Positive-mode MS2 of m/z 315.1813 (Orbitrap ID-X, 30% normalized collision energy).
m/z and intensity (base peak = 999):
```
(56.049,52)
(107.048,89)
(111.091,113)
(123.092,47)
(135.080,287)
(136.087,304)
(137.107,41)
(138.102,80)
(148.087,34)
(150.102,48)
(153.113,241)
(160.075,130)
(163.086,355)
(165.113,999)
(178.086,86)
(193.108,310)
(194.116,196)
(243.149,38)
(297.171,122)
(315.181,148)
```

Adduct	[M+H]+
Formula	C17H22N4O2
Groups	amide; benzene ring; pyrazole
Smiles	CCn1cc(C=NNC(=O)COc2cccc(C)c2C)c(C)n1
